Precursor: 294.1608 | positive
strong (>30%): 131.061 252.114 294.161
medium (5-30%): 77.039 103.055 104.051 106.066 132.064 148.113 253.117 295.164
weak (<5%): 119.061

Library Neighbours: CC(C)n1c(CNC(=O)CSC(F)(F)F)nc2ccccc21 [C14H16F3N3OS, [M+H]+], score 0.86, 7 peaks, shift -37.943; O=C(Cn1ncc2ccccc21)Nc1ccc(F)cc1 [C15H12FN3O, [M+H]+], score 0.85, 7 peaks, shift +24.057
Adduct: [M+H]+
Candidate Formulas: C15H20FN3O2 (-1.5 ppm), C18H19N3O (+2.4 ppm), C12H21F2N3O3 (-5.4 ppm); 16 CHNOPSFCl formulas within 10 ppm
Formula: C18H19N3O
Fragments: 252.114 C15H14N3O+; 148.113 C10H14N+; 131.061 C8H7N2+; 119.061 C7H7N2+; 106.066 C7H8N+; 104.051 C7H6N+; 103.055 C8H7+; 77.039 C6H5+
Neutral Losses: C3H6 (propene) to 252.114
Name: 2-(1H-indazol-1-yl)-N-phenyl-N-(propan-2-yl)acetamide
Smiles: CC(C)N(C(=O)Cn1ncc2ccccc21)c1ccccc1
Instrument: Bruker timsTOF Pro 2
Collision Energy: stepped 20/40/60 eV
Ccs: 168.5
